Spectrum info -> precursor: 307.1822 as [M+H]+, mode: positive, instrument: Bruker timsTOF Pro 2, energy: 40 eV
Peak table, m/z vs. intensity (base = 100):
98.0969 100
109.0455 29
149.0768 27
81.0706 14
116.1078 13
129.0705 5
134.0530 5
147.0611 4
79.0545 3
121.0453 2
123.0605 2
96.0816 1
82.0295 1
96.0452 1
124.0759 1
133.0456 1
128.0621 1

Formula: C17H23FN2O2
Structure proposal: CC1CC(O)CN(C(=O)NC2CC(c3ccc(F)cc3)C2)C1
Compound: (3RS,5SR)-3-hydroxy-5-methyl-N-[(1r,3r)-3-(4-fluorophenyl)cyclobutyl]piperidine-1-carboxamide
